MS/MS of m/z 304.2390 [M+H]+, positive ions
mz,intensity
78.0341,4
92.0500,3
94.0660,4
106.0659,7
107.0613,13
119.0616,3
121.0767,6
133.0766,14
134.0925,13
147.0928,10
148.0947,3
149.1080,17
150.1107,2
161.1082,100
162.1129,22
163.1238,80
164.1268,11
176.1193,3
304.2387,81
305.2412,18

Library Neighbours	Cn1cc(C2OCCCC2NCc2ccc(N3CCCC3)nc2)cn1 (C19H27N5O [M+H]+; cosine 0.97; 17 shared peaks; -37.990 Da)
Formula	C18H29N3O
Smiles	CC(C)C1OCCC1CNCc1ccc(N2CCCC2)nc1
Instrument	Bruker timsTOF Pro 2
Collision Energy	20/40/60 eV combined
Ccs	183.3
